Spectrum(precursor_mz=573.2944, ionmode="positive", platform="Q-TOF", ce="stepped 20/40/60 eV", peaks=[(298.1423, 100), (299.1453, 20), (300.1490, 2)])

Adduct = [2M+Na]+
Formula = C16H21NO3
Fragments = 298.1423 C16H21NNaO3+
